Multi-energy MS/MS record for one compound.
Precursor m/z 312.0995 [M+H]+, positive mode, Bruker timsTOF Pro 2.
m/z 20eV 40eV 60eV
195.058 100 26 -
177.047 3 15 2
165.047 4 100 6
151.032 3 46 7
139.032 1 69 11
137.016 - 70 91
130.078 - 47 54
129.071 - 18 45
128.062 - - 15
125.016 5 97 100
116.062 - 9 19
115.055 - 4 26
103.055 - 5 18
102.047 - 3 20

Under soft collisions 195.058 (C11H12ClO+) leads; under hard collisions 125.016 (C7H6Cl+) leads.
1. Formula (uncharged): C15H18ClNO4
2. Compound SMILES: CN(CC(=O)O)C(=O)C1(c2ccc(Cl)cc2)CCOCC1
3. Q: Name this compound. 2-{1-[4-(4-chlorophenyl)oxan-4-yl]-N-methylformamido}acetic acid
